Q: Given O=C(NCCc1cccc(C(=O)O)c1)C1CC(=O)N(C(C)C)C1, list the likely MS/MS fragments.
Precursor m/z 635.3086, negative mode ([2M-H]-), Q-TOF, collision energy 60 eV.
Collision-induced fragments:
strong (>30%): 202.087 [C12H12NO2-] 317.151 [C17H21N2O4-]
medium (5-30%): 231.113 [C13H15N2O2-] 273.160 [C16H21N2O2-] 98.024 [C4H4NO2-] 169.098 [C8H13N2O2-] 188.108 [C12H14NO-] 91.054 [C7H7-]
weak (<5%): 152.071 [C8H10NO2-] 214.088 [C13H12NO2-] 127.051 [C5H7N2O2-] 140.072 [C7H10NO2-]
